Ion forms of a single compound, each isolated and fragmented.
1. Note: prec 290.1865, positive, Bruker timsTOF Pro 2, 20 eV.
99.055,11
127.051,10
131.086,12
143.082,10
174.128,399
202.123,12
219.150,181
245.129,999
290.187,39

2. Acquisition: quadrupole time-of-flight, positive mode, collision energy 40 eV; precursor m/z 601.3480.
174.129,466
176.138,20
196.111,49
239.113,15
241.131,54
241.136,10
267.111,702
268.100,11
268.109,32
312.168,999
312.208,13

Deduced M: 289.1792 from 290.1865 as [M+H]+, 289.1794 from 601.3480 as [2M+Na]+.
Question: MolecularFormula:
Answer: C16H23N3O2
Question: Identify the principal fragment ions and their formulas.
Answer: from the [M+H]+ precursor, 245.129 C14H17N2O2+, 219.150 C13H19N2O+, 174.128 C12H16N+
Question: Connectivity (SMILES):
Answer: CCNC(=O)NC(=O)C(C)N1CCC(c2ccccc2)C1
